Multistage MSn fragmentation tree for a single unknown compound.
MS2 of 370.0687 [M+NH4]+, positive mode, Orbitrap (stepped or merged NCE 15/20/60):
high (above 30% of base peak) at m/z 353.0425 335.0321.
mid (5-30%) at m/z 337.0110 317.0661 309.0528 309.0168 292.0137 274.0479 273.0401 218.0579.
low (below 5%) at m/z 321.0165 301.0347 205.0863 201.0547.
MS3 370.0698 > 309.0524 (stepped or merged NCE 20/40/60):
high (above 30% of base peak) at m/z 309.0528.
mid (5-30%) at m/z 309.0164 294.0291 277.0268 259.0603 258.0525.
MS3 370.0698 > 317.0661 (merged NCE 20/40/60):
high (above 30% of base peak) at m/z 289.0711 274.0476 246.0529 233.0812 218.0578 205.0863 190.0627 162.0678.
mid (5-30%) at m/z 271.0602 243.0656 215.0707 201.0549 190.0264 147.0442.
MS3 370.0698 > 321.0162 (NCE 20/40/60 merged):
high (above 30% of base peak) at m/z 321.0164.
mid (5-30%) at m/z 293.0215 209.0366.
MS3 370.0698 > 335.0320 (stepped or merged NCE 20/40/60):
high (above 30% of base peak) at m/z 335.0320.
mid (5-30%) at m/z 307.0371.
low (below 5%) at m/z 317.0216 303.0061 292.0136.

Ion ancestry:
C16H17ClNO7+ -(CH3NO2)-> C15H14ClO5+
C16H17ClNO7+ -(ClH4N)-> C16H13O7+
C16H17ClNO7+ -(CH7NO)-> C15H10ClO6+
C16H17ClNO7+ -(H5NO)-> C16H12ClO6+
1. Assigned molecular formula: C16H13ClO7
2. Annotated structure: COC1=C(Cl)C(C)(O)c2c(oc(=O)c3c(O)cc(OC)cc23)C1=O
3. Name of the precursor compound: (1R)-2-chloro-1,7-dihydroxy-3,9-dimethoxy-1-methylbenzo[c]chromene-4,6-dione
4. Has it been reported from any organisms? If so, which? Rhizopycnis vagum
